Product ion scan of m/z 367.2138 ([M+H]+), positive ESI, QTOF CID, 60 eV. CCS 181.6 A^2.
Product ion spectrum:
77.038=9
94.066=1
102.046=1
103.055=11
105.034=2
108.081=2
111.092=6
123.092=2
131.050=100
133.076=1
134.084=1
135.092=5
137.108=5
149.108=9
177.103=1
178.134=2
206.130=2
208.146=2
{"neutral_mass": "366.2056", "precursor_ion": "C21H27N4O2+", "diagnostic_ions": "77.038 = phenyl", "formula": "C21H26N4O2", "groups": "lactam, secondary amine, benzene ring, furan, pyrazole", "smiles": "Cc1nn(C)c(C)c1C1C(CNCc2cc3ccccc3o2)CC(=O)N1C"}
